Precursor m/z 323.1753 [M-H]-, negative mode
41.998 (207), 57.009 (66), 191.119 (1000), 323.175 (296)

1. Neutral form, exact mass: 324.1838
2. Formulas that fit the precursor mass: C20H24N2O2 (-3.7 ppm), C11H26FN6O2P (-4.0 ppm), C12H26ClFN6O (-4.6 ppm); 14 CHNOPSFCl formulas within 5 ppm
3. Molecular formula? C20H24N2O2
4. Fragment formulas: 191.119 C11H15N2O-, 57.009 CHN2O-, 41.998 CNO-
5. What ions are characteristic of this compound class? 41.998 = cyanate
6. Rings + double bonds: 10
7. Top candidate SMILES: CC(C)(C)c1ccc(C(=O)NNC(=O)CCc2ccccc2)cc1
8. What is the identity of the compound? 4-tert-butyl-N'-(3-phenylpropanoyl)benzohydrazide
9. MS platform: Orbitrap ID-X, MSn scans merged into one pseudo-MS2
10. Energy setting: NCE 20/40/45/60 merged
